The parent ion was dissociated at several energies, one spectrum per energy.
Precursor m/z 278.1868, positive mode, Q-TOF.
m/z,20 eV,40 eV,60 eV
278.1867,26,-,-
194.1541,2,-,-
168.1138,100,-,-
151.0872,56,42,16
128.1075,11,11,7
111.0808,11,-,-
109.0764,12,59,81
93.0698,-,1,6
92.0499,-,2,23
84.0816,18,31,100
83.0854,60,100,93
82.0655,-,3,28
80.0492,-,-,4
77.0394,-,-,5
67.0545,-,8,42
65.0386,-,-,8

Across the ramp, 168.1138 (C8H14N3O+) is the base peak at the low end and 84.0816 (C5H10N+) at the high end.
{"adduct": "[M+H]+", "formula": "C15H23N3O2", "smiles": "Cc1nc(C2(NC(=O)C3CCCCC3)CCCC2)no1"}
